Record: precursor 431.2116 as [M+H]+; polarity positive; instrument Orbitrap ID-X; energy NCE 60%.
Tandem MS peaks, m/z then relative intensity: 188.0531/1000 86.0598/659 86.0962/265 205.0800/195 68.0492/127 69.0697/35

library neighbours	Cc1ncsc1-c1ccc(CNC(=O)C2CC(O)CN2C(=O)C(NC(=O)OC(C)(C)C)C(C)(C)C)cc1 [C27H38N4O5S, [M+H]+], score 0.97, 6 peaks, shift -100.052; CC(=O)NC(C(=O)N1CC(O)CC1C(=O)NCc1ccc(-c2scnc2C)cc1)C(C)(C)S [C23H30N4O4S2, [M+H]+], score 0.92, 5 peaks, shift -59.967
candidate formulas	C15H36ClN6O2PS (-0.8 ppm), C22H30N4O3S (+1.1 ppm), C12H31N8O7P (-2.3 ppm), C18H34F3N2O2PS (+2.9 ppm), C12H31FN10O2S2 (-3.2 ppm); 70 CHNOPSFCl formulas within 5 ppm
formula	C22H30N4O3S
groups	amide; alcohol; primary amine; benzene ring; pyrrolidine; thiazole
smiles	Cc1ncsc1-c1ccc(CNC(=O)C2CC(O)CN2C(=O)C(N)C(C)(C)C)cc1
